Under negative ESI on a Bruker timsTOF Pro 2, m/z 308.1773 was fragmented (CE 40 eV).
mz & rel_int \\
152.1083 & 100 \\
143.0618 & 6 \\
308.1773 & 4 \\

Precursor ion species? [M-H]-. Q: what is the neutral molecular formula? C19H23N3O. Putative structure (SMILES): O=C(NCc1ccc(-c2c[nH]cn2)cc1)C1CCC2(CC1)CC2. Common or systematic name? N-{[4-(1H-imidazol-4-yl)phenyl]methyl}spiro[2.5]octane-6-carboxamide.
